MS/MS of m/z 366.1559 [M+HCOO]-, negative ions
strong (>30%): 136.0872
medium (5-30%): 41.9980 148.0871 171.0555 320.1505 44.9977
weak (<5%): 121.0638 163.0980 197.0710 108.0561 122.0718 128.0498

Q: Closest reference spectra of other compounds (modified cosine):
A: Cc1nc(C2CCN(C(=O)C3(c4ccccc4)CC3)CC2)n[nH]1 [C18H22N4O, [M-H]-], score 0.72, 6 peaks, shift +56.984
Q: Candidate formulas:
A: C17H23NO5 (+0.2 ppm), C12H24ClN5O3 (+2.9 ppm), C14H24FNO6 (-3.3 ppm), C18H19N5O (-3.9 ppm), C10H21ClFN9 (-4.8 ppm); 13 CHNOPSFCl formulas within 5 ppm
Q: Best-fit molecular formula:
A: C18H19N5O
Q: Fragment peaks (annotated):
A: 320.1505 C18H18N5O-, 171.0555 C10H7N2O-, 148.0871 C8H10N3-, 136.0872 C7H10N3-, 41.9980 CNO-
Q: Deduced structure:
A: Cc1nc(C2CCN(C(=O)c3ccc4ncccc4c3)CC2)n[nH]1
Q: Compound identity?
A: 6-[4-(5-METHYL-4H-1,2,4-TRIAZOL-3-YL)PIPERIDINE-1-CARBONYL]QUINOLINE
Q: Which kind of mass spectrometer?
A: Orbitrap ID-X
Q: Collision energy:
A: NCE 60
